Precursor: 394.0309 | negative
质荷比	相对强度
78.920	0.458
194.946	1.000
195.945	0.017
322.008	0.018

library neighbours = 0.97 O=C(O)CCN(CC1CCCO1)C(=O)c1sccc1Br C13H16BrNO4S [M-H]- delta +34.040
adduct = [M-H]-
formula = C17H18BrNO5
fragments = 194.946 C8H4BrO-, 78.920 Br-
diagnostic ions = 78.920 = bromide
groups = carboxylic acid; amide; benzene ring; furan; aryl bromide
smiles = O=C(O)CCN(C(=O)c1cc2cccc(Br)c2o1)C1CCOCC1
instrument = Bruker timsTOF Pro 2
collision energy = 40 eV
ccs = 191.1
